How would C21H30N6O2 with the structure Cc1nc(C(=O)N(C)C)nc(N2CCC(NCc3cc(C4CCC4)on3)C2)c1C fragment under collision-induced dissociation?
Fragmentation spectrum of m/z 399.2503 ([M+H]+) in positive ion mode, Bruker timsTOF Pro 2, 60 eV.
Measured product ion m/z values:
[175.099[100] = C9H11N4+,162.091[38] = C10H12NO+,134.073[26] = C7H8N3+,207.125[22] = C10H15N4O+,174.104[20] = C10H12N3+,270.136[19] = C14H16N5O+,146.072[12] = C8H8N3+,148.087[12] = C8H10N3+,122.073[12] = C6H8N3+,219.125[12] = C11H15N4O+,133.077[11] = C8H9N2+,157.077[10] = C10H9N2+,93.047[8] = C5H5N2+,276.183[8] = C14H22N5O+,105.046[6] = C6H5N2+,247.156[6] = C13H19N4O+]
Collision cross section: 198.1
